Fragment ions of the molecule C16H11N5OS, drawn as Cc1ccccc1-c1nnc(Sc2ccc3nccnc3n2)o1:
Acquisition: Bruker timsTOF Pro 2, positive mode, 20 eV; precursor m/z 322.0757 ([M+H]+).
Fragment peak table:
159.0560;1.00 "C9H7N2O+", 205.0183;0.36, 116.0500;0.09, 117.0576;0.06, 162.0128;0.06 "C7H4N3S+", 322.0769;0.04 "C16H12N5OS+"
